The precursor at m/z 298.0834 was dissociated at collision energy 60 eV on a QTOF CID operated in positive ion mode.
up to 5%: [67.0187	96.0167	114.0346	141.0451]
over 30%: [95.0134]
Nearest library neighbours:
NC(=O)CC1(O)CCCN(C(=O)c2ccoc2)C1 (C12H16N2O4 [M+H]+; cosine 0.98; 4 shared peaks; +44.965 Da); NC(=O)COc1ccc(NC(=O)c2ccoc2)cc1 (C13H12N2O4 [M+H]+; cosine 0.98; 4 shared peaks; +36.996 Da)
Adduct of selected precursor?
[M+H]+
Candidate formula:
C15H11N3O4
What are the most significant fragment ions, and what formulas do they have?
95.0134 C5H3O2+
Give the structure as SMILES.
O=C(Nc1ccc(-n2ccc(C(=O)O)n2)cc1)c1ccoc1
Any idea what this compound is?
1-[4-(furan-3-amido)phenyl]-1H-pyrazole-3-carboxylic acid
